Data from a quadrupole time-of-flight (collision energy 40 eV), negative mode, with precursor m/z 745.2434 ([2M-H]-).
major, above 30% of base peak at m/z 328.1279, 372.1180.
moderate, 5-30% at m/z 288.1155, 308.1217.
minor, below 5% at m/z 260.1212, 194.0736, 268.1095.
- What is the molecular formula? C16H18F3N3O4
- Which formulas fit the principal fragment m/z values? 372.1180 C16H17F3N3O4-; 328.1279 C15H17F3N3O2-; 308.1217 C15H16F2N3O2-; 288.1155 C15H15FN3O2-
- Suggested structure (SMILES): CCc1oc(C(=O)NC(c2c(C)nn(C)c2C)C(F)(F)F)cc1C(=O)O
